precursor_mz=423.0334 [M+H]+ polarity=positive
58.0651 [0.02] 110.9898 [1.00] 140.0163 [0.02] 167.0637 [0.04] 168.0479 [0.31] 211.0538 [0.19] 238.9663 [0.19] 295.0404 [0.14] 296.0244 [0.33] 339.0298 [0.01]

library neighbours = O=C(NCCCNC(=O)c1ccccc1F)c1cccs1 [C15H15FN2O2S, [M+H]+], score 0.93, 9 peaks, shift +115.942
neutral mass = 422.0259
candidate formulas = C15H19O8PS2 (+0.5 ppm), C19H16Cl2N2O3S (+0.6 ppm), C11H12Cl2N8O6 (+1.0 ppm), C13H5F3N10O2S (-2.0 ppm), C21H10O10 (-3.0 ppm); 169 CHNOPSFCl formulas within 5 ppm
formula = C19H16Cl2N2O3S
precursor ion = C19H17Cl2N2O3S+
groups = amide, benzene ring, furan, thiophene, aryl chloride
smiles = O=C(NCCCNC(=O)c1cccs1)c1ccc(-c2ccc(Cl)c(Cl)c2)o1
instrument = Orbitrap ID-X
collision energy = NCE 30%
